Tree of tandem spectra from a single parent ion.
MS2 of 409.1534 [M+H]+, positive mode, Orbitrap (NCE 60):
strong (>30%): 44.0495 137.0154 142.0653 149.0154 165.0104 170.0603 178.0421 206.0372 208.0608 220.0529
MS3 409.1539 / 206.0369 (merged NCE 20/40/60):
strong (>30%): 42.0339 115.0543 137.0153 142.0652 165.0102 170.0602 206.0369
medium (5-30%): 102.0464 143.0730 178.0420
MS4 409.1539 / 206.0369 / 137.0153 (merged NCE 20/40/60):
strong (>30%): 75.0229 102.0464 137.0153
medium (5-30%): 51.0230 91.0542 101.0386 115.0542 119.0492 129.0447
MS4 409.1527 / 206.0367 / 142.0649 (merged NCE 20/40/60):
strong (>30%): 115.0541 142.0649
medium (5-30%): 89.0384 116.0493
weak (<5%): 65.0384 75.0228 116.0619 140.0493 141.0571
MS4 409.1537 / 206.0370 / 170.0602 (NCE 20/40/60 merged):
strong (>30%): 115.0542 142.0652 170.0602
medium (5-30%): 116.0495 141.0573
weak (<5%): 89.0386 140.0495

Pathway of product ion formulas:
C20H26ClN2O5+, minus C9H17NO4 gives C11H9ClNO+, minus CHClO gives C10H8N+
C20H26ClN2O5+, minus C9H17NO4 gives C11H9ClNO+, minus ClH gives C11H8NO+
{"formula": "C20H25ClN2O5", "class": "Pyridines and derivatives / Hydropyridines", "name": "Levamlodipine", "smiles": "O(CCN)CC1=C(C(=O)OCC)C(c2ccccc2Cl)C(C(=O)OC)=C(C)N1"}
